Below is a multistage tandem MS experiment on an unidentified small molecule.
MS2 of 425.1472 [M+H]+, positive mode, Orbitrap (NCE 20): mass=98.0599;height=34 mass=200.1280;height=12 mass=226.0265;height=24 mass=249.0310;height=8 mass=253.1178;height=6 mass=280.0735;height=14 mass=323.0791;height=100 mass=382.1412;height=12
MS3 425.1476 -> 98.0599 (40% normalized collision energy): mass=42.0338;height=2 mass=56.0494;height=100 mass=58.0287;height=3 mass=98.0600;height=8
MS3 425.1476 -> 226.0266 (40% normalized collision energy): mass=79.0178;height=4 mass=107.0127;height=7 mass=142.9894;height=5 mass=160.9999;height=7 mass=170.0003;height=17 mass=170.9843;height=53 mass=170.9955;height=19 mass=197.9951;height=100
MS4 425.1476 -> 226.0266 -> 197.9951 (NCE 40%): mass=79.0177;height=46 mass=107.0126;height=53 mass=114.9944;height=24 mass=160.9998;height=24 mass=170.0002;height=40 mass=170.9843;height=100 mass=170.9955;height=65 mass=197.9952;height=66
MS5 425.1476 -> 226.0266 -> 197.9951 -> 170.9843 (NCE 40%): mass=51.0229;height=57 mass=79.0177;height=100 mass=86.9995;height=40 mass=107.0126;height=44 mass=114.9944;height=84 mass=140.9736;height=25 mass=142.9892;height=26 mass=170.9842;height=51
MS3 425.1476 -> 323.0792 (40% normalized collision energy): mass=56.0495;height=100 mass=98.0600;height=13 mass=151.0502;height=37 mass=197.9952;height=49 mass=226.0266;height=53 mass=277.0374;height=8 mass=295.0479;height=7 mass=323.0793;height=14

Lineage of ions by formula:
C20H26ClN2O6+ -(C15H18ClNO5)-> C5H8NO+
C20H26ClN2O6+ -(C10H17NO3)-> C10H9ClNO3+ -(C2H4)-> C8H5ClNO3+ -(CHN)-> C7H4ClO3+
C20H26ClN2O6+ -(C5H10O2)-> C15H16ClN2O4+
1. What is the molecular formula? C20H25ClN2O6
2. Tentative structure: CCOc1cc(C2NC(=O)N(C)C(C)=C2C(=O)OCC2CCCO2)cc(Cl)c1O
